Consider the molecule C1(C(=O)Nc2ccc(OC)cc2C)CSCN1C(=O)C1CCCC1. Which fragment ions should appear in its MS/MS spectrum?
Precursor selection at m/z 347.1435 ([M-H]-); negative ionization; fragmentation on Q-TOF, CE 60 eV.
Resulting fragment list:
tall, > 30 %:
121.0530 [C7H7NO-] 148.0400 [C8H6NO2-]
medium, 5–30 %:
84.9753 [C3HOS-] 92.0502 [C6H6N-] 111.0809 [C7H11O-] 120.0449 [C7H6NO-] 138.0922 [C8H12NO-] 152.0716 [C8H10NO2-] 190.0742 [C10H10N2O2-] 205.0978 [C11H13N2O2-] 217.1106
short, ≤ 5 %:
129.0367 [C6H9OS-] 132.0448 [C8H6NO-]
